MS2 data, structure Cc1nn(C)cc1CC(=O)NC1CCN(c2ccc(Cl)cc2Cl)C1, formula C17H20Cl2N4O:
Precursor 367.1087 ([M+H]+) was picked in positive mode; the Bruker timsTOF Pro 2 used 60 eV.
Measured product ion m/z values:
ms2 = {68.049: 76, 82.065: 22, 109.076: 999, 144.961: 58, 151.018: 31, 164.027: 39, 171.972: 181, 173.987: 41, 178.042: 28, 214.019: 52}
Ion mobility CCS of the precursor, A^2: 188.6
